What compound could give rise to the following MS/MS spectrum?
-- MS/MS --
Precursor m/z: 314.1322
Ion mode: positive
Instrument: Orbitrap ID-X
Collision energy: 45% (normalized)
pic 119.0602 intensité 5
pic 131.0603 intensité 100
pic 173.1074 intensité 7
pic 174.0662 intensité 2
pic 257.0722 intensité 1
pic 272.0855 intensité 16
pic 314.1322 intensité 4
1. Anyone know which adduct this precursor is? [M+H]+
2. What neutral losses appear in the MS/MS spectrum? C3H6 (propene) to 272.0855
3. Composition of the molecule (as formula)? C17H19N3OS
4. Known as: N-{[1-(PROPAN-2-YL)-1H-1,3-BENZODIAZOL-5-YL]METHYL}-2-(THIOPHEN-3-YL)ACETAMIDE
5. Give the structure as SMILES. CC(C)n1cnc2cc(CNC(=O)Cc3ccsc3)ccc21
